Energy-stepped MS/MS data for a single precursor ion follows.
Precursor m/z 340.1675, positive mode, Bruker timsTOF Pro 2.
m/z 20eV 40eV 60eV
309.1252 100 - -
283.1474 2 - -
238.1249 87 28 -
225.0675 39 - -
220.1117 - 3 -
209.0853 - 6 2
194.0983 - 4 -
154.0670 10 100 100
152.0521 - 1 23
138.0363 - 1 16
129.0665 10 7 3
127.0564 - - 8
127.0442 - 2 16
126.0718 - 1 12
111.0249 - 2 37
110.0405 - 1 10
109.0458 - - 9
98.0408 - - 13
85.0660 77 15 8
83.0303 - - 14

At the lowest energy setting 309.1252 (C15H18FN2O4+) is the base peak; at the highest, 154.0670 (C8H9FNO+) is.
Ion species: [M+H]+. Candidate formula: C16H22FN3O4. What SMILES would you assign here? CNC(=O)NC(=O)C(C)Nc1cc(F)ccc1OCC1CCCO1. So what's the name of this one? 1-[2-({5-fluoro-2-[(oxolan-2-yl)methoxy]phenyl}amino)propanoyl]-3-methylurea.
